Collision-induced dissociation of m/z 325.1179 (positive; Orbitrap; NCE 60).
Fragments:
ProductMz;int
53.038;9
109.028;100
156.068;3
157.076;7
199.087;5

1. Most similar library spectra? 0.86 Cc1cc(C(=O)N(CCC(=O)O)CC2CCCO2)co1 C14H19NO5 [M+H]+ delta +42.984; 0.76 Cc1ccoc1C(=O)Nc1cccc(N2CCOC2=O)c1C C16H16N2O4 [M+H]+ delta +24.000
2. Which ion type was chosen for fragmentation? [M+H]+
3. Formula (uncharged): C18H16N2O4
4. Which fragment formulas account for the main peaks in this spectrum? 199.087 C12H11N2O+; 157.076 C10H9N2+; 156.068 C10H8N2+; 109.028 C6H5O2+; 53.038 C4H5+
5. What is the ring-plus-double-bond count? 12
6. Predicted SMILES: Cc1ccc(C(=O)Nc2ccccc2NC(=O)c2ccc(C)o2)o1
